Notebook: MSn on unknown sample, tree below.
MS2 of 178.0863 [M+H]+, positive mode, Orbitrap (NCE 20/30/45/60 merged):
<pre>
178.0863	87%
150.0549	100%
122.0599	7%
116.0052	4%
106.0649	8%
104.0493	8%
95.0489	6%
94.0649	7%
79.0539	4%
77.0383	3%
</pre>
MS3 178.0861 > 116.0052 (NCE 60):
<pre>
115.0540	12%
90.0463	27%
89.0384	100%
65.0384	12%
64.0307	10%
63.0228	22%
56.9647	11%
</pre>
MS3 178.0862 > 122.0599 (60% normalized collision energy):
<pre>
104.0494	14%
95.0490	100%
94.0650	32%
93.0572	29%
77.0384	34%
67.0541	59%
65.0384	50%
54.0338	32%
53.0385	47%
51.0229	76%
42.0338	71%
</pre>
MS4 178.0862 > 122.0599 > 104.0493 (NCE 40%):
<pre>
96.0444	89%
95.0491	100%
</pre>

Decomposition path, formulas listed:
C10H12NO2+ -(C3H4O)-> C7H8NO+ -(H2O)-> C7H6N+
Molecular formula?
C10H11NO2
SMILES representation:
OC(=O)c1ccc2c(c1)CCCN2
